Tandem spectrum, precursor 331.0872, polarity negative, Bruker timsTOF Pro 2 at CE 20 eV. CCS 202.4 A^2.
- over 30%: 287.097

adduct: [M-H]-
formula: C15H16N4O3S
fragments: 287.097 C14H15N4OS-
smiles: O=C(O)c1ccc(C(=O)NC2CCN(c3ncccn3)CC2)s1
